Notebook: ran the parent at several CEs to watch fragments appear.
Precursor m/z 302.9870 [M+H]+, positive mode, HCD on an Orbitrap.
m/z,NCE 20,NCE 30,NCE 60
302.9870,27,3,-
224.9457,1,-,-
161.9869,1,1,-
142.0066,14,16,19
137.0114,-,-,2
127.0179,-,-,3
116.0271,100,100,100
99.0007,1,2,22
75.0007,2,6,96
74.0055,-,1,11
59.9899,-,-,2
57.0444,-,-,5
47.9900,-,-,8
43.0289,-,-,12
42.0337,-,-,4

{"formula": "C10H8Cl2N4OS", "smiles": "Cc1nnc(NC(=O)Nc2ccc(Cl)c(Cl)c2)s1"}
